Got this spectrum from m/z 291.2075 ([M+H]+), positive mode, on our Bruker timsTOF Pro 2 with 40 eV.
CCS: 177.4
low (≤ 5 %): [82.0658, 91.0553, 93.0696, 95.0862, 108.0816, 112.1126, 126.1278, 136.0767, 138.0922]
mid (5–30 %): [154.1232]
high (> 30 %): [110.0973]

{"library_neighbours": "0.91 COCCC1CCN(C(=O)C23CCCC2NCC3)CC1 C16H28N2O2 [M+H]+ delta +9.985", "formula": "C17H26N2O2", "precursor_ion": "C17H27N2O2+", "smiles": "CCc1ccc(O)c(NC(=O)CC(C)C2CCCNC2)c1"}
